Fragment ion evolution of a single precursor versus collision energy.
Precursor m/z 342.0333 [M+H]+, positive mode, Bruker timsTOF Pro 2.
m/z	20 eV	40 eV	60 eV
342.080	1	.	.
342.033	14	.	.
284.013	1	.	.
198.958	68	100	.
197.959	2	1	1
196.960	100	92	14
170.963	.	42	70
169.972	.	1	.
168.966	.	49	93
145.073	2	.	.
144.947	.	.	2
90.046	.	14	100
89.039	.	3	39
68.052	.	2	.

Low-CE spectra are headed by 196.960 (C8H6BrO+); high-CE spectra are headed by 90.046 (C7H6+).
FRAGMENTS	196.960 C8H6BrO+; 168.966 C7H6Br+; 90.046 C7H6+; 89.039 C7H5+
FORMULA	C14H16BrNO4
SMILES	COC(=O)C1CC(O)CN1C(=O)c1ccc(Br)cc1C
